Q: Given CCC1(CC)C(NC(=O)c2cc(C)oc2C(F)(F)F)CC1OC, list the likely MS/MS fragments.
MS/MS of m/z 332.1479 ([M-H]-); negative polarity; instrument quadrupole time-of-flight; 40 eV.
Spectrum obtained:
moz=87.0047, ab=5; moz=89.0024, ab=10, id=C6HO-
moz=109.0100, ab=64, id=C6H2FO-; moz=129.0142, ab=24
moz=149.0225, ab=100, id=C6H4F3O-
CCS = 179.1
